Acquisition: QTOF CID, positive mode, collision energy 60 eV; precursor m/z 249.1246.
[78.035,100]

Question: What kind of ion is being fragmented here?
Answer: [M+H]+
Question: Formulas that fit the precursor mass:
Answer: C13H16N2O3 (+5.0 ppm), C11H18F2N2S (+5.8 ppm), C13H16F4 (-6.0 ppm); 11 CHNOPSFCl formulas within 10 ppm
Question: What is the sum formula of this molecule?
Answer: C13H16N2O3
Question: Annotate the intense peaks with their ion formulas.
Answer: 78.035 C5H4N+
Question: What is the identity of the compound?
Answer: rac-(2R,4R)-2-methyl-1-(pyridine-2-carbonyl)piperidine-4-carboxylic acid
Question: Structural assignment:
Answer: CC1CC(C(=O)O)CCN1C(=O)c1ccccn1
